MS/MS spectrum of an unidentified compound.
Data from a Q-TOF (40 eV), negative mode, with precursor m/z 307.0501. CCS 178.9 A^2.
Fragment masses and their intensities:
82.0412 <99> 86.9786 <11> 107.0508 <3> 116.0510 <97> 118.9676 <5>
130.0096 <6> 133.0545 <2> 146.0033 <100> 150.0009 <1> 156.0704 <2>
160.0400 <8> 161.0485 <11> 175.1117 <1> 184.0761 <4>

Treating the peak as [M-H]- leaves a neutral of 307.0501 + 1.0073 = 308.0574 Da.
Neutral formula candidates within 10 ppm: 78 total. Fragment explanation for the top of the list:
C12H12N4O4S -1.8 ppm, 100%
C7H12F4N4O3S +2.4 ppm, 100%
C11H10FN6O2P -4.3 ppm, 98%
C11H15F2N2O2PS +4.5 ppm, 98%
C7H15F3N4O2S2 -4.8 ppm, 99%
Coverage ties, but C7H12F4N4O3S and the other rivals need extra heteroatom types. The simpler C12H12N4O4S is right (-1.8 ppm; RDBE 9).
Explained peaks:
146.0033 C3H4N3O2S-, loss of C9H7NO2
130.0096 C3H4N3OS-, loss of C9H7NO3
116.0510 C8H6N-, loss of C4H5N3O4S
86.9786 C2HNOS-, loss of C10H10N3O3
82.0412 C3H4N3-, loss of C9H7NO4S
Interpreted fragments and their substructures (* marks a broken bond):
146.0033 *S(=O)(=O)c1cnnn1C
116.0510 *c1ccc2c(c1)CCN2*
82.0412 *c1cnnn1C
Everything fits O=S(=O)(c1cnnn1C)N1CCc2cc(C(=O)O)ccc21, a C12H12N4O4S molecule.
